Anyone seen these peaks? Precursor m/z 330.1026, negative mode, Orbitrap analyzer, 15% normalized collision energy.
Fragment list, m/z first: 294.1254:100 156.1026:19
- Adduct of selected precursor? [M+Cl]-
- Formula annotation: C14H18FN3O3
- Annotate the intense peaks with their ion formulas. 294.1254 C14H17FN3O3-, 156.1026 C8H14NO2-
- Canonical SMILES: O=C(O)CCC1CCCN(C(=O)Nc2cncc(F)c2)C1
